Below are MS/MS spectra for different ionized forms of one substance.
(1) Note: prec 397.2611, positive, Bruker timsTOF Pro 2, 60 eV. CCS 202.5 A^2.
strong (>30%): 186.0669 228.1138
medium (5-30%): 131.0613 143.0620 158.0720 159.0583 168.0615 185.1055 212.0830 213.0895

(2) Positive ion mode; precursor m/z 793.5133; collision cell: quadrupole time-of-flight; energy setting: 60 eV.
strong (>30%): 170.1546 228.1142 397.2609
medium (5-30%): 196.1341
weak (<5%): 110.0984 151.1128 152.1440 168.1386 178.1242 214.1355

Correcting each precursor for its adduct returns 396.2538 from 397.2611 as [M+H]+; 396.2530 from 793.5133 as [2M+H]+.
1. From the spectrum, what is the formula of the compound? C23H32N4O2
2. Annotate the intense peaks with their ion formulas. from the [M+H]+ precursor, 228.1138 C13H14N3O+, 212.0830 C12H10N3O+, 186.0669 C10H8N3O+, 158.0720 C9H8N3+, 143.0620 C9H7N2+
3. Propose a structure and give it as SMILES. c1(-n2ncc(NC(=O)N3CCCC(C4CCCCO4)C3)c2C(C)C)ccccc1
